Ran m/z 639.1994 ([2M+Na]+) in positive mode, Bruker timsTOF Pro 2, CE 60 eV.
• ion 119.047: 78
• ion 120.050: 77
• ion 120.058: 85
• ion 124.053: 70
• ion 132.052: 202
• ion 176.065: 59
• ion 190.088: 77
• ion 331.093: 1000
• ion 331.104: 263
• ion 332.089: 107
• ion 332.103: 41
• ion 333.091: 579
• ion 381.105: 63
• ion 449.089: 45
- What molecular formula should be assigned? C14H17ClN4O2
- Structural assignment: CC(CNC(=O)Nc1ccn(C)n1)Oc1ccc(Cl)cc1
